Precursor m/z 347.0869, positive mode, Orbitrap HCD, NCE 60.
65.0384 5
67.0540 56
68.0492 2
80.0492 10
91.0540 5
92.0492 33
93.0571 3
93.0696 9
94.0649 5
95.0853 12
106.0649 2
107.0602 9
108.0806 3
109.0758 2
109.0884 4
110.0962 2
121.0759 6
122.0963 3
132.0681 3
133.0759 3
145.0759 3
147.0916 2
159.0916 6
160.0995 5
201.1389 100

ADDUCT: [M+H]+
FORMULA: C16H19BrN4
SMILES: Brc1cnn(C2CC3CCC(C2)N3Cc2ccncc2)c1
